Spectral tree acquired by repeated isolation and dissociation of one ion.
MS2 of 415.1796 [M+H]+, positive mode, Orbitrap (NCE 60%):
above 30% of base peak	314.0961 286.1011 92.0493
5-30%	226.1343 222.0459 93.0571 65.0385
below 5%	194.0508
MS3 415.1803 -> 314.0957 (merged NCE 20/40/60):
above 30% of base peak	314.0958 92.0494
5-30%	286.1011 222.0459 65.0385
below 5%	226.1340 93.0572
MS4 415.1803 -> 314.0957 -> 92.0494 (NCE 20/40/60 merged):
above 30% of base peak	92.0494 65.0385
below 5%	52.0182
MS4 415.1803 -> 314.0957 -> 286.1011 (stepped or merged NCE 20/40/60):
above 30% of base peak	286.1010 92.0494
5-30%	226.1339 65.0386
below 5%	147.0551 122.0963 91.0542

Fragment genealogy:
C21H27N4O3S+ -(C5H11NO)-> C16H16N3O2S+ -(C10H10N2O2S)-> C6H6N+
C21H27N4O3S+ -(C5H11NO)-> C16H16N3O2S+ -(CO)-> C15H16N3OS+
1. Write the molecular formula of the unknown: C21H26N4O3S
2. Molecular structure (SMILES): O=C(CSc1nc(=O)n(Cc2ccncc2)c2c1CCCC2)NCC1CCCO1
